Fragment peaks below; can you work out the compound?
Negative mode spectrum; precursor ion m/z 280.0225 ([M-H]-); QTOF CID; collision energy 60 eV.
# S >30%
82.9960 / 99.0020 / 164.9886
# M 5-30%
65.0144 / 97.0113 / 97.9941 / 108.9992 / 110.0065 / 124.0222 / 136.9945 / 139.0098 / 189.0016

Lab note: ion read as [M-H]-, so M = 280.0225 + 1.0073 = 281.0298 Da.
Mass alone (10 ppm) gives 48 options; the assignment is C11H11N3O2S2, error +1.8 ppm, RDBE 8.
Which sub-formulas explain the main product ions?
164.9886 C7H3NO2S-, loss of C4H7N2S
139.0098 C6H5NOS-, loss of C5H5N2OS
136.9945 C6H3NOS-, loss of C5H7N2OS
124.0222 C6H6NS-, loss of C5H4N2O2S
108.9992 C5H3NS-, loss of C6H7N2O2S
99.0020 C3H3N2S-, loss of C8H7NO2S
97.9941 C3H2N2S-, loss of C8H8NO2S
82.9960 C4H3S-, loss of C7H7N3O2S
65.0144 C3HN2-, loss of C8H9NO2S2
Product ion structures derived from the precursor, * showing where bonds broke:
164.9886 *C(=O)CN(*)C(=O)c1ccsc1
139.0098 *N(C)C(=O)c1ccsc1
136.9945 *CN(*)C(=O)c1ccsc1
99.0020 *Nc1nccs1
Formula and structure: C11H11N3O2S2; O=C(c1ccsc1)N(C)CC(=O)Nc1nccs1
